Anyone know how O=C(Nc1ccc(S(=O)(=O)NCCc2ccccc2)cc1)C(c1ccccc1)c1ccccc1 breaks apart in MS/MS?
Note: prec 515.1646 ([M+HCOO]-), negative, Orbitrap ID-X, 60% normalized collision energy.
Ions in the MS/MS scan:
91.0546 38
165.0701 34
167.0857 999
181.9907 108
197.0016 145
301.0640 110
